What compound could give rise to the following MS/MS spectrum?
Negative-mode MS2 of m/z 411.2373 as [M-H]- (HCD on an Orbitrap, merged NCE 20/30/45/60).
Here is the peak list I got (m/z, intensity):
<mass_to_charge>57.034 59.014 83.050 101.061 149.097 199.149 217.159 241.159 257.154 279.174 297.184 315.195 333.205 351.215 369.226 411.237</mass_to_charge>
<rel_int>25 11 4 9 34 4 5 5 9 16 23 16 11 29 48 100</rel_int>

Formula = C22H36O7
Name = Grayanotoxin i
Smiles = C1(C)(O)CC23CC(O)C4(O)C(CC(O)C4(C)C)C(C)(O)C2CCC1C3OC(C)=O
Main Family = Ericaceae
